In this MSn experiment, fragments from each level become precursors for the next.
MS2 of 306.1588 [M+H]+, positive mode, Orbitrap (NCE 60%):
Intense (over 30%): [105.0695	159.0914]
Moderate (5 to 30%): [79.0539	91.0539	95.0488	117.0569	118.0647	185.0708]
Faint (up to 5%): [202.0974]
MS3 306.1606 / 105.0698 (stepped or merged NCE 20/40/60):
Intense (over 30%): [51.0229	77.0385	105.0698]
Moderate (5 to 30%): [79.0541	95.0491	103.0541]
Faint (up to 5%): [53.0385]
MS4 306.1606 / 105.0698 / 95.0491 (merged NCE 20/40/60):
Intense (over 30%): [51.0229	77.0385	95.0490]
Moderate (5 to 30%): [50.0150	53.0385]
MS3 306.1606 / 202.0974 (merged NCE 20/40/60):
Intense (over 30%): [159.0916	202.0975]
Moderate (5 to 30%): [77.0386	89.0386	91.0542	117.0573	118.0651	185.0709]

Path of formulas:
C19H20N3O+, minus C11H11N3O gives C8H9+
C19H20N3O+, minus C8H8 gives C11H12N3O+
1. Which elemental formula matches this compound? C19H19N3O
2. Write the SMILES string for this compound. Cc1cc(C(=O)NC(C)c2ccccc2)n(-c2ccccc2)n1
